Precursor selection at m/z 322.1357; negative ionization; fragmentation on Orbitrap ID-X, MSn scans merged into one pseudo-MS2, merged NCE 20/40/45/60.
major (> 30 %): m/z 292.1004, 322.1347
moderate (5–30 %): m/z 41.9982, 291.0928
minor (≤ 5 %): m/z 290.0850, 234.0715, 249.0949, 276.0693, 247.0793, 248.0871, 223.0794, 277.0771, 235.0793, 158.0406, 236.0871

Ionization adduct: [M-H]-
Deduce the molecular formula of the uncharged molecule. C19H18FN3O
Suggested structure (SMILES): CNCc1ccc(-c2[nH]c3cc(F)cc4c3c2CCNC4=O)cc1
What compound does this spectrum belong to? Rucaparib
